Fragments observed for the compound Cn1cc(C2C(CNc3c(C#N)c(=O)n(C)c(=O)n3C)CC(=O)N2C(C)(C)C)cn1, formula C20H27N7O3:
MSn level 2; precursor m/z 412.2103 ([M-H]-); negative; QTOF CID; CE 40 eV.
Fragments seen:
m/z 162.0672: 6
m/z 179.0575: 36
m/z 226.0732: 6
m/z 298.1677: 38
m/z 356.1478: 48
m/z 357.1455: 3
m/z 412.2114: 100
CCS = 199.5
